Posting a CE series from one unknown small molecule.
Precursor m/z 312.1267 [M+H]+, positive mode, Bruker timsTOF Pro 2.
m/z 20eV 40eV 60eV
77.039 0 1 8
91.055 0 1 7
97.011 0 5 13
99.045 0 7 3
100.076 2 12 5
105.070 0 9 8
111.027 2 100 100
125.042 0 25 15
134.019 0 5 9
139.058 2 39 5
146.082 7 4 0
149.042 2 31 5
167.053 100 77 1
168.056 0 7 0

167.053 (C9H11OS+) is most intense at low collision energy but is overtaken by 111.027 (C6H7S+) at high collision energy.
Question: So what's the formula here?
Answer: C15H21NO4S
Question: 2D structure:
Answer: Cc1ccc(CCCC(=O)NC2(C(=O)O)CCOCC2)s1
